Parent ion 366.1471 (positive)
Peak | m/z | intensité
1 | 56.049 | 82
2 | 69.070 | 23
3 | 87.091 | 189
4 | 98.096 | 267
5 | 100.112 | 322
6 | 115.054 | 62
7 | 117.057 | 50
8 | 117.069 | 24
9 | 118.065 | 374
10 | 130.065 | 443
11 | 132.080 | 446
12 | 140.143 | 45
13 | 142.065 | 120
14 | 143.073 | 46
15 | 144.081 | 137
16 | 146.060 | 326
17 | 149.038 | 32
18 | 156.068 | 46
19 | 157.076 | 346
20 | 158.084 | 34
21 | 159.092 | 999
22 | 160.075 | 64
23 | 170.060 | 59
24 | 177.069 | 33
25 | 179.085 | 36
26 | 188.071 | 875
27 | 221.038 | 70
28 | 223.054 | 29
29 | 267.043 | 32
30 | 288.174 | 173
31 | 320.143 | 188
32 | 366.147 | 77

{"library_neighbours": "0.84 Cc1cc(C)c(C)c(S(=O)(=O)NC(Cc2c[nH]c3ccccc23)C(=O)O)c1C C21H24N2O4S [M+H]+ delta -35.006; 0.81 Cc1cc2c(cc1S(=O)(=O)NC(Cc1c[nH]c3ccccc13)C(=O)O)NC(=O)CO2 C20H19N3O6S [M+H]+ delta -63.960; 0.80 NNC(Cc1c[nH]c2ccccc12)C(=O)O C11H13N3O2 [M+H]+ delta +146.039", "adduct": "[M+H]+", "formula": "C17H23N3O4S", "diagnostic_ions": "159.092 = tryptophan immonium; 130.065 = indolylmethyl (quinolinium)", "rdbe": "8", "groups": "carboxylic acid; sulfonamide; benzene ring; indole; piperidine", "name": "(2R)-3-(1H-indol-3-yl)-2-{[(4-methylpiperidin-1-yl)sulfonyl]amino}propanoic acid", "smiles": "CC1CCN(S(=O)(=O)NC(Cc2c[nH]c3ccccc23)C(=O)O)CC1", "instrument": "Orbitrap ID-X", "collision_energy": "stepped or merged NCE 20/30/60"}
